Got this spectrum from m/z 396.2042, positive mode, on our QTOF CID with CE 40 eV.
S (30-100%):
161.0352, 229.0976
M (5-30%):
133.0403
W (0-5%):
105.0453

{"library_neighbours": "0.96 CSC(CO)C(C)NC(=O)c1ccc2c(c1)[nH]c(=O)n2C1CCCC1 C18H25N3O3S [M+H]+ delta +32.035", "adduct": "[M+H]+", "candidate_formulas": "C14H31ClN7O2P (+1.0 ppm), C17H33NO7S (-2.2 ppm), C21H25N5O3 (+3.0 ppm), C15H30FN5O4S (-8.4 ppm); 61 CHNOPSFCl formulas within 10 ppm", "formula": "C21H25N5O3", "smiles": "Cc1nc(C2(NC(=O)c3ccc4c(c3)[nH]c(=O)n4C3CCCC3)CCCC2)no1"}
